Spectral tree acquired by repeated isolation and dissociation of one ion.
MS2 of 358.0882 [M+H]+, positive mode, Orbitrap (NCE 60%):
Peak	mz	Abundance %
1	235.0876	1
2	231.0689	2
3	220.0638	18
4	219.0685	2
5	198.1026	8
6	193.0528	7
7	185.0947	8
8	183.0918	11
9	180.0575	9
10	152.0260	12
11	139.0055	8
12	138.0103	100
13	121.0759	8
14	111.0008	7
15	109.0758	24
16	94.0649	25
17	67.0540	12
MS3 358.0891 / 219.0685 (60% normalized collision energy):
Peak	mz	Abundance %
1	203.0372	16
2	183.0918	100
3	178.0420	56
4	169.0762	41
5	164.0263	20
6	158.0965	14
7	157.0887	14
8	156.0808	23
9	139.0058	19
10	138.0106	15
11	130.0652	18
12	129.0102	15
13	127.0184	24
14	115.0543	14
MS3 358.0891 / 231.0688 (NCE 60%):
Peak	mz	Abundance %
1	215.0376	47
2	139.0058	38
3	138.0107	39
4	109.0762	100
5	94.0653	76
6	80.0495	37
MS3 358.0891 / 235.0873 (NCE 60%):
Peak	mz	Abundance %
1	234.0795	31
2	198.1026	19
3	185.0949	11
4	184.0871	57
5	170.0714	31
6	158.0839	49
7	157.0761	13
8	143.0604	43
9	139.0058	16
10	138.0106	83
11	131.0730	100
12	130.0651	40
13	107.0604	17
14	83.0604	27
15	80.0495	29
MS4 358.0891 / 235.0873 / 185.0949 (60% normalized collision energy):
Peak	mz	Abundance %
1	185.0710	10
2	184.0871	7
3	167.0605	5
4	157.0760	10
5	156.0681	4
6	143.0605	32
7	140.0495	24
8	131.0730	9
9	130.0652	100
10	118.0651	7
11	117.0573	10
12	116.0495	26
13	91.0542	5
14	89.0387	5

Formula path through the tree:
C17H17ClN5S+, minus C5H5N3S gives C12H12ClN2+
C17H17ClN5S+, minus C4H5N3S gives C13H12ClN2+
C17H17ClN5S+, minus C5H3N2S gives C12H14ClN3+, minus CH3Cl gives C11H11N3+
Which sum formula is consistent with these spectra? C17H16ClN5S
Enter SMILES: CC(C)c1c(NCc2nc(C#N)cs2)cnn1-c1ccccc1Cl
